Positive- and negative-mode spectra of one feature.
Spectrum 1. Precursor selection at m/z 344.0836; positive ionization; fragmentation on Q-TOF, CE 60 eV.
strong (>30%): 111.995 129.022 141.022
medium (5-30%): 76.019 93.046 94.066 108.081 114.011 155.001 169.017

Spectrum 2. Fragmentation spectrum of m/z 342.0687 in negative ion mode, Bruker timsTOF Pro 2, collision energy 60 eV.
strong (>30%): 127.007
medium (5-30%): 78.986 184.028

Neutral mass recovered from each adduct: 343.0763 from 344.0836 as [M+H]+, 343.0760 from 342.0687 as [M-H]-.
Formula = C14H18ClN3O3S
Fragments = from the [M-H]- precursor, 184.028 C7H7ClN3O-; 127.007 C5H4ClN2-; 78.986 CH3O2S-
Smiles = O=C(CN1CCS(=O)(=O)CC1C1CC1)Nc1ccc(Cl)cn1
